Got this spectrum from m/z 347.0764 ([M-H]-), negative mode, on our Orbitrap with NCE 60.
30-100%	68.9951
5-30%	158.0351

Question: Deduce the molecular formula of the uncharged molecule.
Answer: C16H11F3N4O2
Question: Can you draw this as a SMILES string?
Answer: Cc1ccc(-c2noc(-c3ccccc3NC(=O)C(F)(F)F)n2)cn1
